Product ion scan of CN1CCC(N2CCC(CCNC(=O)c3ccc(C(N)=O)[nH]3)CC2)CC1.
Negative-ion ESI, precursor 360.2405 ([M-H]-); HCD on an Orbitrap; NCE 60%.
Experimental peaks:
> 30 %: 41.9982 [CNO-]	66.0346 [C4H4N-] | 5–30 %: 91.0301 [C5H3N2-]	109.0407 [C5H5N2O-]
